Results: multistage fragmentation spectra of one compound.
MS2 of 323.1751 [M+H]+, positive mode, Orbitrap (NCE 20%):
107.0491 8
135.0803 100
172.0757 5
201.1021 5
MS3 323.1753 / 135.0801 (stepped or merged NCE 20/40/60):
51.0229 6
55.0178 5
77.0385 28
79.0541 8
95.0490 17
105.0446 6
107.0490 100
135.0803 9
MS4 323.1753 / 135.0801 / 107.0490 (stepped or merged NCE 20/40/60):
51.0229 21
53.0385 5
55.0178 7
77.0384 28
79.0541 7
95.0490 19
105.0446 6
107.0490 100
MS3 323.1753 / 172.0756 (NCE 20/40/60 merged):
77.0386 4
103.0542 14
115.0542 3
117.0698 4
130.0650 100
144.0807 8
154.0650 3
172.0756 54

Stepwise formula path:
C20H23N2O2+, minus C11H12N2O gives C9H11O+, minus C2H4 gives C7H7O+
C20H23N2O2+, minus C9H13NO gives C11H10NO+
1. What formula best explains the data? C20H22N2O2
2. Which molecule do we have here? N-[(4-ETHOXYPHENYL)METHYL]-3-(1H-INDOL-4-YL)PROPANAMIDE
3. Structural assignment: C(Cc1cccc2[nH]ccc12)C(=O)NCc1ccc(OCC)cc1
